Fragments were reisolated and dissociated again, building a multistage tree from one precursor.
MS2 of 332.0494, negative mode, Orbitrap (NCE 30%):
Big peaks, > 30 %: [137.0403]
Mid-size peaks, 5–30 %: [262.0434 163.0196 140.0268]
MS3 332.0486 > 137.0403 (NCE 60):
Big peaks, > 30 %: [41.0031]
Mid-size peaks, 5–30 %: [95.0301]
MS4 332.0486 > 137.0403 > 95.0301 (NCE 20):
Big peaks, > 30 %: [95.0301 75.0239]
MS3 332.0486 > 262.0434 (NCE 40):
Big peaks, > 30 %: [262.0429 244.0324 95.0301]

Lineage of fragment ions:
C17H12ClFNO3- -(C9H6ClNO2)-> C8H6FO- -(C2H2O)-> C6H4F-
C17H12ClFNO3- -(FH3O3)-> C17H9ClN-
Ion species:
[M-H]-
Assigned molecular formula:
C17H13ClFNO3
Identify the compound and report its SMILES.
Cc1ccc(Cl)cc1NC(=O)C(=O)C=C(O)c1ccc(F)cc1
Can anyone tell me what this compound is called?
SEC inhibitor KL-2
